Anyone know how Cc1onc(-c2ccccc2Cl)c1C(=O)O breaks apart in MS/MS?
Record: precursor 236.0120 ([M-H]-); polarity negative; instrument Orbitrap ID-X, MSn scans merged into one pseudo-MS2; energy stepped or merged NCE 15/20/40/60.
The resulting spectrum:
"m/z","relative abundance [%]","ion"
"236.0115","6","C11H7ClNO3-"
"192.0218","100","C10H7ClNO-"
"165.0108","2",""
"150.0114","19","C8H5ClN-"
"147.0448","4",""
"137.0160","2",""
"135.9957","3",""
"129.0343","7",""
"126.9955","22",""
"101.0395","28",""
"82.0297","42","C4H4NO-"
